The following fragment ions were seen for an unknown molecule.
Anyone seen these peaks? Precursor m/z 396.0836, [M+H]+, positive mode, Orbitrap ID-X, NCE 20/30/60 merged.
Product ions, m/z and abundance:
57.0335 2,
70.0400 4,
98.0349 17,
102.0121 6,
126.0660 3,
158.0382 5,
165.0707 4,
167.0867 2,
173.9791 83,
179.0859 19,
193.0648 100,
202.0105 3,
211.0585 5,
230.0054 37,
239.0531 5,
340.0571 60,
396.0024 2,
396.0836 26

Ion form [M+H]+; neutral M computed as 396.0836 - 1.0073 = 395.0763.
Mass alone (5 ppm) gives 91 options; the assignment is C20H17N3O2S2, error +0.3 ppm, RDBE 14.
Interpreting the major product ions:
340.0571 C17H14N3OS2+, loss of C3H4O
230.0054 C7H8N3O2S2+, loss of C13H10
193.0648 C14H9O+, loss of C6H9N3OS2
179.0859 C14H11+, loss of C6H7N3O2S2
173.9791 C4H4N3OS2+, loss of C16H14O
The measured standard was N-(5-{[2-(9H-fluoren-2-yl)-2-oxoethyl]sulfanyl}-1,3,4-thiadiazol-2-yl)propanamide (C20H17N3O2S2), SMILES s1c(NC(=O)CC)nnc1SCC(=O)c1ccc2c(c1)Cc1ccccc1-2.
